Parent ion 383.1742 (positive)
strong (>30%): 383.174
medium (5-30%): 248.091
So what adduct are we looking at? [M+Na]+. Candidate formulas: C20H25FN2O3 (+0.2 ppm), C22H29ClO2 (-1.7 ppm), C12H29FN4O5S (+2.0 ppm), C14H31Cl2FN4O (-2.5 ppm), C17H26F2N2O4 (-3.0 ppm); 28 CHNOPSFCl formulas within 5 ppm. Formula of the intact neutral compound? C20H25FN2O3. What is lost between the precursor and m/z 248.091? C6H12FO2. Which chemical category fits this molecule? Benzenoids > Benzene and substituted derivatives > Styrenes. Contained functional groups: aniline nitrogen, benzene ring, pyridine. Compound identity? Flobetapir. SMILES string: N(C)c1ccc(C=Cc2ccc(OCCOCCOCCF)nc2)cc1. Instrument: Orbitrap ID-X. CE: merged NCE 20/45/60.
